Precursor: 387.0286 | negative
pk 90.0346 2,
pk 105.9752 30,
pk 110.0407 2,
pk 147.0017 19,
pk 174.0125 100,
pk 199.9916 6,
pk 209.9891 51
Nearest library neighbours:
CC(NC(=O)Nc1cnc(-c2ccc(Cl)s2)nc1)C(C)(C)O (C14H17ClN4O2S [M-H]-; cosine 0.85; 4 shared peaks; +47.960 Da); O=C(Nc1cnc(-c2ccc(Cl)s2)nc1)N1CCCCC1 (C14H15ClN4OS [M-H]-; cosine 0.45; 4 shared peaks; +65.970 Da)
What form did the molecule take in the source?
[M-H]-
Which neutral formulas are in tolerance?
C8H17ClF3N4O4PS (+2.6 ppm), C15H12ClF3N4OS (-3.5 ppm), C13H20Cl2FN2O2PS (+3.8 ppm), C10H9F5N6O3S (-4.7 ppm); 113 CHNOPSFCl formulas within 5 ppm
What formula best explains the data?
C15H12ClF3N4OS
Please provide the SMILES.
O=C(Nc1cnc(-c2ccc(Cl)s2)nc1)N1CC2CC2(C(F)(F)F)C1
MS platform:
Orbitrap ID-X
CE:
NCE 60
